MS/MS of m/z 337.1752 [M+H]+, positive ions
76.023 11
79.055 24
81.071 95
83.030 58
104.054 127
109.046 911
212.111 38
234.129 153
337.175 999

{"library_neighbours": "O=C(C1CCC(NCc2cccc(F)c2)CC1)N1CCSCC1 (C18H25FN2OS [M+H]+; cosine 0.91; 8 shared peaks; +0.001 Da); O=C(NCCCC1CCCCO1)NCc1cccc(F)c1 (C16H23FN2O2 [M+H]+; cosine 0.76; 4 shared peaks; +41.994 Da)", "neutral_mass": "336.1672", "candidate_formulas": "C18H25FN2OS (+2.3 ppm), C13H25F5N2S (+6.1 ppm), C13H20N8O3 (+6.2 ppm), C9H24F3N6O2P (+8.6 ppm), C15H21FN6O2 (-9.2 ppm); 40 CHNOPSFCl formulas within 10 ppm", "formula": "C18H25FN2OS", "fragments": "234.129 C14H17FNO+, 212.111 C11H18NOS+, 109.046 C7H6F+, 104.054 C4H10NS+, 81.071 C6H9+", "diagnostic_ions": "109.046 = fluorobenzyl", "rdbe": "7", "groups": "amide, secondary amine, thioether, benzene ring, aryl fluoride", "smiles": "O=C(C1CCC(NCc2ccc(F)cc2)CC1)N1CCSCC1", "instrument": "Bruker timsTOF Pro 2", "collision_energy": "stepped 20/40/60 eV", "ccs": "183.1"}
